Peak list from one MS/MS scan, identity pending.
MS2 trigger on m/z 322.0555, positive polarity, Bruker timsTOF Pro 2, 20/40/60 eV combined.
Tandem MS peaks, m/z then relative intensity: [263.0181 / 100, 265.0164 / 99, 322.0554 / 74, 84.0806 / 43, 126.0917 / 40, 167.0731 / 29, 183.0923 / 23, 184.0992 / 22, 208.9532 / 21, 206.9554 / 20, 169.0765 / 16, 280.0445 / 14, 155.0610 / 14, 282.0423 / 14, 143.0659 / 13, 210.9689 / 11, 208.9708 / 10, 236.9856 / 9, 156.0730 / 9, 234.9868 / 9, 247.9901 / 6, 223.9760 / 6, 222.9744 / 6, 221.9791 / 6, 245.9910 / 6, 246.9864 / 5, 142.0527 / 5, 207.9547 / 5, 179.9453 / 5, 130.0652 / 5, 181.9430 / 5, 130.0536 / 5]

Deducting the [M+H]+ adduct from the precursor gives 322.0555 - 1.0073 = 321.0482 Da.
Allowing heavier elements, C14H16BrN3O fits at +1.7 ppm (RDBE 8).
So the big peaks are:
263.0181 C12H12BrN2+, loss of C2H5NO
206.9554 C8H4BrN2+, loss of C6H13NO
184.0992 C12H12N2+, loss of C2H5BrNO
183.0923 C12H11N2+, loss of C2H6BrNO
167.0731 C12H9N+, loss of C2H8BrN2O
126.0917 C7H12NO+, loss of C7H5BrN2
84.0806 C5H10N+, loss of C9H7BrN2O; tetrahydropyridinium (piperidine type)
Fragment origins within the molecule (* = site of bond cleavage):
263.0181 *C1CCCN(c2ccc(Br)cc2C#N)C1
184.0992 *c1ccc(N2CCCC(*)C2)c(C#N)c1
183.0923 *c1ccc(N2CCCC(*)C2)c(C#N)c1
126.0917 *CCCC(C*)NC(C)=O
All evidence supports C14H16BrN3O with the connectivity CC(=O)NC1CCCN(c2ccc(Br)cc2C#N)C1.
